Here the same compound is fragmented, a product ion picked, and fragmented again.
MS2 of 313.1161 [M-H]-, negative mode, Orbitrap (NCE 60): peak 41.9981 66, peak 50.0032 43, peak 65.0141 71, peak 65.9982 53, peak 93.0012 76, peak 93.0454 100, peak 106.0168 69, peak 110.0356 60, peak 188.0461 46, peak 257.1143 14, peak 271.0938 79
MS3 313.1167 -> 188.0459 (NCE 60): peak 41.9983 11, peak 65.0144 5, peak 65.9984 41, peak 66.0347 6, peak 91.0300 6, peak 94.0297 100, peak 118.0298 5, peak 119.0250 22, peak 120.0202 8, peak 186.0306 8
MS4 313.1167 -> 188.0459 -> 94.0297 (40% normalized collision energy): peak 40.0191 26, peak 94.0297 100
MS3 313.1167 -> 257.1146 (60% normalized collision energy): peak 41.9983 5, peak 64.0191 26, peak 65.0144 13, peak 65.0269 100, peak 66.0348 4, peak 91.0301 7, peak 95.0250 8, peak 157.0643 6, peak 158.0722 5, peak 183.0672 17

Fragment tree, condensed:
C13H13N8O2- -(CN2O)-> C12H13N6O-
formula	C13H14N8O2
name	Molidustat
smiles	O=c1c(-n2ccnn2)c[nH]n1-c1cc(N2CCOCC2)ncn1
